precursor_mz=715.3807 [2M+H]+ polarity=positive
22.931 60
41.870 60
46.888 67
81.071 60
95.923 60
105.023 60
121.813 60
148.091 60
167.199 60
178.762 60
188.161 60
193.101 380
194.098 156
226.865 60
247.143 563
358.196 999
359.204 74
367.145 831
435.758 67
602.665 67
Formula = C20H24FN3O2
Fragments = 247.143 C14H19N2O2+
Rdbe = 10
Smiles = O=C(c1coc(C2CCCC2)n1)N1CCC(Nc2ccc(F)cc2)CC1
Instrument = Bruker timsTOF Pro 2
Collision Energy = stepped 20/40/60 eV
Ccs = 264.4
